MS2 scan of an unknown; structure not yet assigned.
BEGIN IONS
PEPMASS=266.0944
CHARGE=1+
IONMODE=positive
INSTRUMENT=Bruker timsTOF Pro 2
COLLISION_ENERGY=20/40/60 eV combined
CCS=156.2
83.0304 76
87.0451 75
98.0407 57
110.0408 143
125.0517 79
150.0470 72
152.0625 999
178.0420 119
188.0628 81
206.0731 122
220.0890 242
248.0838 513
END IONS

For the [M+H]+ case the neutral comes to 266.0944 - 1.0073 = 265.0871 Da.
Got 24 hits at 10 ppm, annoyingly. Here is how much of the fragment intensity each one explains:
C13H16NO3P +1.3 ppm, 89%
C12H12FN3O3 +3.2 ppm, 97%
C15H11N3O2 +7.5 ppm, 86%
C7H15N5O4S +10.0 ppm, 85%
On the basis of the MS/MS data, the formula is C12H12FN3O3 (+3.2 ppm; 8 rings and double bonds).
Breaking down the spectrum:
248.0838 C12H11FN3O2+, loss of water (H2O)
220.0890 C11H11FN3O+, loss of formic acid (or H2O + CO) (CH2O2)
206.0731 C10H9FN3O+, loss of acetic acid (C2H4O2)
188.0628 C10H7FN3+, loss of C2H6O3
178.0420 C8H5FN3O+, loss of C4H8O2
152.0625 C7H7FN3+, loss of C5H6O3
150.0470 C7H5FN3+, loss of C5H8O3
87.0451 C4H7O2+, loss of C8H6FN3O
Which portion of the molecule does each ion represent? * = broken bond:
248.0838 *C(=O)CCCC(=O)Nc1n[nH]c2cc(F)ccc12
220.0890 *CCCC(=O)Nc1n[nH]c2cc(F)ccc12
206.0731 *CCC(=O)Nc1n[nH]c2cc(F)ccc12
178.0420 *C(=O)Nc1n[nH]c2cc(F)ccc12
All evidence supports C12H12FN3O3 with the connectivity O=C(O)CCCC(=O)Nc1n[nH]c2cc(F)ccc12.
